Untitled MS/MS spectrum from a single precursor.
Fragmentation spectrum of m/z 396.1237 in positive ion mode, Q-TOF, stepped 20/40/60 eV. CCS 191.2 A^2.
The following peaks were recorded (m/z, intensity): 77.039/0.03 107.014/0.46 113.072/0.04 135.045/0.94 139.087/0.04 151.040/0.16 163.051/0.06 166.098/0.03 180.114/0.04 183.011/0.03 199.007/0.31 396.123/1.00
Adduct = [M+H]+
Formula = C17H21N3O6S
Smiles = CC(C)c1nnc(C2CN(S(=O)(=O)c3ccc4c(c3)OCCO4)CCO2)o1
